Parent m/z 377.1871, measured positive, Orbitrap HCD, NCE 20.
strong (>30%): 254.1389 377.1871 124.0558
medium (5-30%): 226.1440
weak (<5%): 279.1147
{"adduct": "[M+H]+", "fragments": "254.1389 C13H20NO4+, 226.1440 C12H20NO3+, 124.0558 C7H7FN+", "formula": "C20H25FN2O4", "rdbe": "9", "smiles": "O=C(C1CC(=O)N(c2ccc(F)cc2)C1)N1CCOCC2(CCOCC2)C1"}
